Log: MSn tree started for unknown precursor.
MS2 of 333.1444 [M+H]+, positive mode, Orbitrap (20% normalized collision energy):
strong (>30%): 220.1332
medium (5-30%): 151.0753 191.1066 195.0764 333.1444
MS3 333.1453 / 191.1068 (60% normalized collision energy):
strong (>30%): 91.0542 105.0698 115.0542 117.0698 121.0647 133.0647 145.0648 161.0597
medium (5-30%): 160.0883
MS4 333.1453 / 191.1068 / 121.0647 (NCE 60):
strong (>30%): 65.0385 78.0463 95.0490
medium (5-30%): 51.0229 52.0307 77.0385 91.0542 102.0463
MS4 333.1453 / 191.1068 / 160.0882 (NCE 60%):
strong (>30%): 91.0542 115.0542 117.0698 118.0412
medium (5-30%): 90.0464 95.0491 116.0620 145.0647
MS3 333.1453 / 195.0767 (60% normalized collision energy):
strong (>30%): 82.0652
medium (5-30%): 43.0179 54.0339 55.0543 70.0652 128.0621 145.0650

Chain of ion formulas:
C17H21N2O5+, minus C5H6N2O3 gives C12H15O2+, minus C4H6O gives C8H9O+
C17H21N2O5+, minus C5H6N2O3 gives C12H15O2+, minus CH3O gives C11H12O+
C17H21N2O5+, minus C8H10O2 gives C9H11N2O3+
Q: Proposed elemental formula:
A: C17H20N2O5
Q: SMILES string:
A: COc1ccc(OC)c(C2CCCN2Cc2nc(C(=O)O)co2)c1
